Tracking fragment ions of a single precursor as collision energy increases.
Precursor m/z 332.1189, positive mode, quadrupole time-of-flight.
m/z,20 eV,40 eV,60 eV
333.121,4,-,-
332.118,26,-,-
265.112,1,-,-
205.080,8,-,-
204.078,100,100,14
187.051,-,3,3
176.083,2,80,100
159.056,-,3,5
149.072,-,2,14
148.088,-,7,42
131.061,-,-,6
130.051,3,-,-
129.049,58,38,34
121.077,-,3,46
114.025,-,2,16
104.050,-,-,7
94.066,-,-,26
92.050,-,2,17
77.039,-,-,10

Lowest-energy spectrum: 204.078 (C10H10N3O2+) on top. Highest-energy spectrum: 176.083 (C9H10N3O+) on top.
ADDUCT	[M+H]+
FORMULA	C15H17N5O2S
SMILES	CCc1csc(NC(=O)Cc2c(C)nc3cc(=O)[nH]n3c2C)n1
